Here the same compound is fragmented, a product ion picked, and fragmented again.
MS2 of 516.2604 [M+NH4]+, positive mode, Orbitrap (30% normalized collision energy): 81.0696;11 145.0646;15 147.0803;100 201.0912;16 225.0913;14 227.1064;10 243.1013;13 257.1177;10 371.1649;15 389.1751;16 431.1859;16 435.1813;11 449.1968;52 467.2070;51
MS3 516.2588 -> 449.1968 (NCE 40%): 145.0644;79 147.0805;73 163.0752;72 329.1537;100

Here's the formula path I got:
C28H38NO8+ -(CH9NO2)-> C27H29O6+
Molecular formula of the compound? C28H34O8. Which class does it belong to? Prenol lipids / Triterpenoids. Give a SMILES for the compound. COC(=O)CC1C2(C)C3=C(C)C(c4ccoc4)CC3OC2C(O)C2C(C)(C(=O)OC)C=CC(=O)C21C. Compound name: Deacetylnimbin.
